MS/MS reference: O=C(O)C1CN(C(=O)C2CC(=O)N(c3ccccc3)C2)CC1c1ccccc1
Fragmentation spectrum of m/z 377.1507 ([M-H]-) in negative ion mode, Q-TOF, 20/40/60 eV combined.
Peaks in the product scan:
Large: 377.1514 / 228.1034 / 98.0250 | Medium: 117.0710 / 190.0873
CCS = 199.1
